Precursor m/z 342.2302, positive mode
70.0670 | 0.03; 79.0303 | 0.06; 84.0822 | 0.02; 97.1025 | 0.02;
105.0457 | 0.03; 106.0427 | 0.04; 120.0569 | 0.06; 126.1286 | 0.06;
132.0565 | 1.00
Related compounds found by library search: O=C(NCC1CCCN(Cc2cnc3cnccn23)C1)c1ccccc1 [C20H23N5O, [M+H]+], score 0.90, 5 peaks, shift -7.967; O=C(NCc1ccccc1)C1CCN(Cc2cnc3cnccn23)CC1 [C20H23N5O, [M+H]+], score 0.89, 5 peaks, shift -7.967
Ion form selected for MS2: [M+H]+
What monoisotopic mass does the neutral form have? 341.2216
Which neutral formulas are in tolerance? C17H32N3O2P (-0.9 ppm), C11H29ClFN9 (+3.2 ppm), C19H27N5O (+4.0 ppm), C11H31N7O3S (+5.9 ppm); 17 CHNOPSFCl formulas within 10 ppm
Anyone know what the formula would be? C19H27N5O
What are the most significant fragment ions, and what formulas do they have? 132.0565 C7H6N3+, 126.1286 C8H16N+, 120.0569 C6H6N3+
Please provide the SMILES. O=C(NCC1CCCCC1)C1CCCN1Cc1cnc2cnccn12
Instrument: Bruker timsTOF Pro 2
CE: 60 eV
Collision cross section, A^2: 192.2
